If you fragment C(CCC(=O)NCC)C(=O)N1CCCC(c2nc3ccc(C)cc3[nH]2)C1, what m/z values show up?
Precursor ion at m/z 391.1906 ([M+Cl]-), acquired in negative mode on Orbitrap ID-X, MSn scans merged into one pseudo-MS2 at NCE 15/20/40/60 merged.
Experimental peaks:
214.1349 (100) [C13H16N3-] 355.2136 (57) [C20H27N4O2-] 145.0771 (33) [C9H9N2-] 157.0771 (9) [C10H9N2-] 144.0693 (9) [C9H8N2-] 391.1909 (6) 212.1193 (2) [C13H14N3-]
